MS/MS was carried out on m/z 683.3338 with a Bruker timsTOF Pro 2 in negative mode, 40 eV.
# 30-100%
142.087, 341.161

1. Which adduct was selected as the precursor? [2M-H]-
2. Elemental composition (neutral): C18H22N4O3
3. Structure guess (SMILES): c1ccccc1-n1cc(NC(=O)NC2CCC(C(=O)O)CC2)c(C)n1
